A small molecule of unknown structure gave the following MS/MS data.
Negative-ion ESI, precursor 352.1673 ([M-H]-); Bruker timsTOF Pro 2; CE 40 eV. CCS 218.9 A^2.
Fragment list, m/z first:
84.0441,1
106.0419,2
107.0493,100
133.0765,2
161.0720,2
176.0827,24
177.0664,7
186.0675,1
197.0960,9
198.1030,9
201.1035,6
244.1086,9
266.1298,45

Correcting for [M-H]-, the parent compound comes out at 352.1673 + 1.0073 = 353.1746 Da.
With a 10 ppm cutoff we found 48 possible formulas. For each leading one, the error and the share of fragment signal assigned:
C13H23N9OS -0.1 ppm, 100%
C20H23N3O3 +1.8 ppm, 100%
C15H24ClN7O +4.2 ppm, 100%
Tie-break: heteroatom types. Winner C20H23N3O3 (+1.8 ppm, RDBE 11); runner-up C13H23N9OS needs more element kinds.
Explained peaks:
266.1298 C16H16N3O-, loss of C4H6O2
244.1086 C13H14N3O2-, loss of C7H8O
198.1030 C12H12N3-, loss of C8H10O3
177.0664 C9H9N2O2-, loss of C11H13NO
176.0827 C9H10N3O-, loss of C11H12O2
107.0493 C7H7O-, loss of C13H15N3O2
Which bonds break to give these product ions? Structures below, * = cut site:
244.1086 *C(CC)C(=O)Nc1ccc(NC(=O)C2CC2)nc1
177.0664 *OC(CC)C(=O)Nc1ccc(*)nc1
176.0827 *Nc1ccc(NC(=O)C2CC2)nc1
107.0493 *Oc1ccccc1C
Top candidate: N-{5-[2-(2-methylphenoxy)butanamido]pyridin-2-yl}cyclopropanecarboxamide, C20H23N3O3, SMILES CCC(Oc1ccccc1C)C(=O)Nc1ccc(NC(=O)C2CC2)nc1
